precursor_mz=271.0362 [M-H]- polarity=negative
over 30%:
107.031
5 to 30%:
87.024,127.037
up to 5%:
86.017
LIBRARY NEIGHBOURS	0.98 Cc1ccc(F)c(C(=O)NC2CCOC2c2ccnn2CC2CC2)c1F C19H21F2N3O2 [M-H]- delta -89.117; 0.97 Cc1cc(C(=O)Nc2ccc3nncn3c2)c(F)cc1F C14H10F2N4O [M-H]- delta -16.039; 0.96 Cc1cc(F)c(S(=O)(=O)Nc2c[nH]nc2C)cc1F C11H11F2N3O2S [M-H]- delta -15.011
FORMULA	C11H10F2N2O2S
PRECURSOR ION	C11H9F2N2O2S-
GROUPS	nitrile, sulfonamide, benzene ring, aryl fluoride
SMILES	Cc1cc(S(=O)(=O)NC2(C#N)CC2)c(F)cc1F
INSTRUMENT	Bruker timsTOF Pro 2
COLLISION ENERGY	60 eV
CCS	153.1
